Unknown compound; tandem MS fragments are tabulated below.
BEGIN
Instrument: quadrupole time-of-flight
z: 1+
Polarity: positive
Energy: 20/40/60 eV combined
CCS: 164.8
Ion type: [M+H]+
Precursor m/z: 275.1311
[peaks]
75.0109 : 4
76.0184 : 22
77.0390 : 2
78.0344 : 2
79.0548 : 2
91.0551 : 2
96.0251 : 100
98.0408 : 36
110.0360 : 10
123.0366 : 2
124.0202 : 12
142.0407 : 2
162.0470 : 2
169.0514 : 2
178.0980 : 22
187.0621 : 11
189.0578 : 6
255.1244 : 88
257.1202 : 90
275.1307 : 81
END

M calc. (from [M+H]+): 275.1311 - 1.0073 = 274.1238 Da
There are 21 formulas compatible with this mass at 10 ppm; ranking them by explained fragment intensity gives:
C14H15FN4O +3.0 ppm, 100%
C11H16F2N4O2 -1.1 ppm, 94%
C7H12F2N10 +8.7 ppm, 65%
C11H19FN4OS -9.3 ppm, 51%
C10H20F2O6 +3.8 ppm, 48%
Chosen: C14H15FN4O. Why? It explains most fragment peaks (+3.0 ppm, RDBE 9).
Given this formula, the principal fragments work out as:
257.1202 C14H14FN4+, loss of water (H2O)
255.1244 C14H15N4O+, loss of hydrogen fluoride (FH)
178.0980 C9H12N3O+, loss of C5H4FN
124.0202 C6H3FNO+, loss of C8H13N3
98.0408 C5H5FN+, loss of C9H11N3O
96.0251 C5H3FN+, loss of C9H13N3O
76.0184 C5H2N+, loss of C9H14FN3O
Everything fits N-(5-cyclopentyl-1H-pyrazol-3-yl)-3-fluoropyridine-2-carboxamide, C14H15FN4O, SMILES C1CCCC1c1cc(NC(=O)c2ncccc2F)n[nH]1.
